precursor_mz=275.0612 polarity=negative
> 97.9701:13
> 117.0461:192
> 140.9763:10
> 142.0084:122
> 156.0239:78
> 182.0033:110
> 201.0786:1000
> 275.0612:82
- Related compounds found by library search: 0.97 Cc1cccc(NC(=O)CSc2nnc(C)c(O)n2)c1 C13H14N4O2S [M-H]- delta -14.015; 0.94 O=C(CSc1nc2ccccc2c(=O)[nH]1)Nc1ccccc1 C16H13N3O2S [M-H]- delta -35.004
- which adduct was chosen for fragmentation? [M-H]-
- Candidate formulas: C12H12N4O2S (+1.4 ppm), C6H18Cl2N6S (-2.2 ppm), C9H13FN4O3S (-2.8 ppm), C9H18F2O3S2 (+7.0 ppm), C12H9FN4O3 (+9.4 ppm); 42 CHNOPSFCl formulas within 10 ppm
- MolecularFormula: C12H12N4O2S
- Annotate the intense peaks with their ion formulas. 182.0033 C6H4N3O2S-, 156.0239 C5H6N3OS-, 142.0084 C4H4N3OS-
- Output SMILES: Cc1n[nH]c(SCC(=O)Nc2ccccc2)nc1=O
- Which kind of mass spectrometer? Bruker timsTOF Pro 2
- CE: stepped 20/40/60 eV
- CCS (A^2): 159.5
